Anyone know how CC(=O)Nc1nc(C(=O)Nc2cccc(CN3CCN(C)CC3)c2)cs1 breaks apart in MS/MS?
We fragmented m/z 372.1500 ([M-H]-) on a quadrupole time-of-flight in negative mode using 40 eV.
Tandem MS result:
372.1514  60 C18H22N5O2S-, 330.1401  40 C16H20N5OS-, 287.1349  9 C15H19N4S-, 285.1748  11, 273.0591  15 C13H11N3O2S-, 229.1464  21, 228.1505  5, 141.0125  100 C5H5N2OS-, 114.0014  10 C4H4NOS-, 107.0252  55, 99.0012  15 C3H3N2S-, 83.0255  17, 82.0306  11, 81.9763  10 C3NS-, 71.9923  7, 70.9832  6
CCS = 205.1
